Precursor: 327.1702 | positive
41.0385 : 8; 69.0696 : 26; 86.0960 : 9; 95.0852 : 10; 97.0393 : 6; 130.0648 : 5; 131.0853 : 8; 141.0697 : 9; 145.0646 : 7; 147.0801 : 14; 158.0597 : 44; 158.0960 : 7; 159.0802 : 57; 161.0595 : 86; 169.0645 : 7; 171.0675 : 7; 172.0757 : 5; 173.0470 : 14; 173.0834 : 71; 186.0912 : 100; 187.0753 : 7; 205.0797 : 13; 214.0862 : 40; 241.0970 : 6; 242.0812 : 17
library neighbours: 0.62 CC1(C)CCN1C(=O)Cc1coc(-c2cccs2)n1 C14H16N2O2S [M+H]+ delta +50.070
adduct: [M+H]+
candidate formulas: C19H22N2O3 (-0.4 ppm), C11H24ClFN6O2 (-1.2 ppm), C12H22N8OS (-2.5 ppm), C12H28ClN4O2P (-2.8 ppm), C14H22F4N2O2 (+3.6 ppm); 18 CHNOPSFCl formulas within 5 ppm
formula: C19H22N2O3
fragments: 214.0862 C13H12NO2+; 186.0912 C12H12NO+; 173.0834 C11H11NO+; 158.0597 C10H8NO+; 69.0696 C5H9+
smiles: CC1Cc2cc(-c3cc(CC(=O)NC4CCCC4)no3)ccc2O1
instrument: Orbitrap ID-X
collision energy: NCE 60
